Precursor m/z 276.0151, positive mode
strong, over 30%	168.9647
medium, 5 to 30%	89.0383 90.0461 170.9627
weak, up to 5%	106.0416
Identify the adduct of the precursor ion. [M+H]+. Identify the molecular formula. C11H15BrClN. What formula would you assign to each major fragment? 168.9647 C7H6Br+; 90.0461 C7H6+; 89.0383 C7H5+. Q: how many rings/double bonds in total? 4. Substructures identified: tertiary amine; benzene ring; aryl bromide. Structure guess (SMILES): CCN(CCCl)Cc1ccccc1Br. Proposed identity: DSP 4. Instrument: Orbitrap ID-X. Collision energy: 60% (normalized).
